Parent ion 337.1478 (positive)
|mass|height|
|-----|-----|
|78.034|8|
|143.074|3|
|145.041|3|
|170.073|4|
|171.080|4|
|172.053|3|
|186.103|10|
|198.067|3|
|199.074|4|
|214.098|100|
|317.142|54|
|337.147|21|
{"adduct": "[M+H]+", "candidate_formulas": "C16H18F2N4O2 (+2.2 ppm), C13H24F4O3S (+6.8 ppm), C15H20N4O5 (-8.5 ppm); 55 CHNOPSFCl formulas within 10 ppm", "formula": "C16H18F2N4O2", "fragments": "317.142 C16H18FN4O2+, 198.067 C11H8N3O+, 78.034 C5H4N+", "rdbe": "9", "smiles": "CC(C)c1c(C(=O)N2CCOC(F)(F)C2)cnn1-c1ccccn1", "name": "2,2-difluoro-4-[5-(propan-2-yl)-1-(pyridin-2-yl)-1H-pyrazole-4-carbonyl]morpholine", "instrument": "Bruker timsTOF Pro 2", "collision_energy": "20/40/60 eV combined", "ccs": "175.4"}
